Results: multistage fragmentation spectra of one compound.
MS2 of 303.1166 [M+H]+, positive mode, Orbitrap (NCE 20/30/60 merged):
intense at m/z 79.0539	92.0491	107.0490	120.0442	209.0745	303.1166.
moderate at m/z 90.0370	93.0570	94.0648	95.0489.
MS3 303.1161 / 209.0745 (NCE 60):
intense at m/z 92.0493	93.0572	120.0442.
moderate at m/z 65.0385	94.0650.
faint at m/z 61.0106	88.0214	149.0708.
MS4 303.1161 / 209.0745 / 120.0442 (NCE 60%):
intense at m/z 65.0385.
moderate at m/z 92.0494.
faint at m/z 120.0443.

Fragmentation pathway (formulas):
C16H19N2O2S+, minus C6H6O gives C10H13N2OS+, minus C3H7NS gives C7H6NO+
Write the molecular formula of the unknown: C16H18N2O2S
Connectivity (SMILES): O=C(Cc1cccnc1)N1CCSC(c2ccco2)CC1
